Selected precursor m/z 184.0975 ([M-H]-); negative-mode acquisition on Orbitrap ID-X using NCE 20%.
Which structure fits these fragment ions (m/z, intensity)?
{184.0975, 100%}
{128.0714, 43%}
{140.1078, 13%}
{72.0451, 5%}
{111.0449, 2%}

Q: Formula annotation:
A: C9H15NO3
Q: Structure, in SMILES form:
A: CCC(=O)NC1CCC(C(=O)O)C1
